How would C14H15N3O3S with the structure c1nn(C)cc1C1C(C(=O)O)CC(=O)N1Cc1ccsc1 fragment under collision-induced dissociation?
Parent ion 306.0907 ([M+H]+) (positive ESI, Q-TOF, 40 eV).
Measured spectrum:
83.061 2
94.065 2
97.011 100
99.007 4
121.077 11
165.066 11
CCS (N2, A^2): 165.8
